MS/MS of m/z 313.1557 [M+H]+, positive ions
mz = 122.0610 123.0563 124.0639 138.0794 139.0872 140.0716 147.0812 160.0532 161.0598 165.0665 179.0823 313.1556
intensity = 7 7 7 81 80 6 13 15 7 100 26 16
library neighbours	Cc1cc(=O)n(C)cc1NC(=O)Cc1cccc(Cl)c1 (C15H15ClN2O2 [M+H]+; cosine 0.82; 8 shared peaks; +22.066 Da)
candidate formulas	C15H27ClF2S (-1.9 ppm), C18H20N2O3 (+3.3 ppm), C9H25N6O2PS (-4.2 ppm), C15H21F5O (-9.1 ppm); 37 CHNOPSFCl formulas within 10 ppm
formula	C18H20N2O3
smiles	O=C(Nc1cn(C)c(=O)cc1C)C1CC1c1ccccc1OC
name	N-(1,4-dimethyl-6-oxo-1,6-dihydropyridin-3-yl)-2-(2-methoxyphenyl)cyclopropane-1-carboxamide
instrument	Bruker timsTOF Pro 2
collision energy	40 eV
ccs	181.5
